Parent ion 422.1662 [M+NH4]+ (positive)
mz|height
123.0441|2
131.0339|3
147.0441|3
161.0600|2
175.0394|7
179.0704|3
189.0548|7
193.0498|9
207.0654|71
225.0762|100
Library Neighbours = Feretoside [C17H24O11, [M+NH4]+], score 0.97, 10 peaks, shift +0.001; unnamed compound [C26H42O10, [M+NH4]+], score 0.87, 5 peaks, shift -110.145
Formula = C17H24O11
Fragments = 225.0762 C11H13O5+; 207.0654 C11H11O4+; 193.0498 C10H9O4+
Class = Lipids and lipid-like molecules > Prenol lipids > Terpene glycosides
Np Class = Terpenoids; Monoterpenoids; Iridoids monoterpenoids
Smiles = COC(=O)C1=COC(OC2OC(CO)C(O)C(O)C2O)C2C1C=CC2(O)CO
Name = Gardenoside
Reported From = Gardenia jasminoides, Galium mollugo, among others
Instrument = Orbitrap ID-X
Collision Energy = NCE 15%
